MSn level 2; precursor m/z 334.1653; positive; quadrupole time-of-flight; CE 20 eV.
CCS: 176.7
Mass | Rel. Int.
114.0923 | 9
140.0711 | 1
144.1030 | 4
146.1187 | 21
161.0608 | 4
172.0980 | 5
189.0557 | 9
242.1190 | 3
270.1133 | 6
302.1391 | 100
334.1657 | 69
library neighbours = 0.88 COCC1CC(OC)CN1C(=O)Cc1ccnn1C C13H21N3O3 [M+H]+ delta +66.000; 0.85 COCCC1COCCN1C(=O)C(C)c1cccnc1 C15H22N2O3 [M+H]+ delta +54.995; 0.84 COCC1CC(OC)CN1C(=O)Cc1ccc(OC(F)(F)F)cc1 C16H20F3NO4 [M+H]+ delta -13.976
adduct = [M+H]+
neutral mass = 333.1576
candidate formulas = C18H23NO5 (+1.2 ppm), C15H24FNO6 (-2.2 ppm), C13H24ClF4N3 (-4.4 ppm), C11H23F4N5S (-9.0 ppm); 39 CHNOPSFCl formulas within 10 ppm
formula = C18H23NO5
fragments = 302.1391 C17H20NO4+, 270.1133 C16H16NO3+, 189.0557 C11H9O3+, 146.1187 C7H16NO2+, 114.0923 C6H12NO+
neutral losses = CH4O (methanol) to 302.1391
smiles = COCC1CC(OC)CN1C(=O)Cc1coc2cc(OC)ccc12
